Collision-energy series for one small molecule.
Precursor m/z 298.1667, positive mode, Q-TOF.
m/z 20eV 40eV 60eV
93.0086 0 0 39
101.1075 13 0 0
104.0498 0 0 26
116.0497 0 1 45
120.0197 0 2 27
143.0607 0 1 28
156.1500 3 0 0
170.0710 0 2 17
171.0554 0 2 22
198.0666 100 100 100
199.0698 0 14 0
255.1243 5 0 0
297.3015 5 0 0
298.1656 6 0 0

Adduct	[M+H]+
Fragments	198.0666 C11H8N3O+; 170.0710 C10H8N3+; 120.0197 C5H2N3O+; 101.1075 C5H13N2+
Formula	C16H19N5O
Smiles	CN(C)C1CN(C(=O)Nc2cnc(-c3ccccc3)nc2)C1
